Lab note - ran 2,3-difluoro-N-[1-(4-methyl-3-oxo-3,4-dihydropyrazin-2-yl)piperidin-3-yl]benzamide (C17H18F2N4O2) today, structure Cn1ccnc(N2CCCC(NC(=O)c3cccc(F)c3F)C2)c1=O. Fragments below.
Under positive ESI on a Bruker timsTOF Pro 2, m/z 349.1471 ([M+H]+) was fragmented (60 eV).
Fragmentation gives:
80.050 11 C5H6N+
83.061 16 C4H7N2+
109.040 16 C5H5N2O+
111.056 30 C5H7N2O+
113.020 40 C6H3F2+
126.066 12 C5H8N3O+
127.035 9
138.067 41 C6H8N3O+
141.015 100 C7H3F2O+
150.067 19
164.082 67
192.114 11 C10H14N3O+
Ion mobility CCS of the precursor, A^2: 176.7
